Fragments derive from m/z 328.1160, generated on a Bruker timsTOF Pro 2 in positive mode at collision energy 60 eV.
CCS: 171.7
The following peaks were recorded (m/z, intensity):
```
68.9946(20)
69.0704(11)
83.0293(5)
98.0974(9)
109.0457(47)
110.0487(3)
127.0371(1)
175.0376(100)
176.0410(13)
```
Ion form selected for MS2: [M+H-NH3]+. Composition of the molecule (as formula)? C16H19F3N2O3. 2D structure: NC(=O)CN(C(=O)Cc1ccc(OC(F)(F)F)cc1)C1CCCC1.
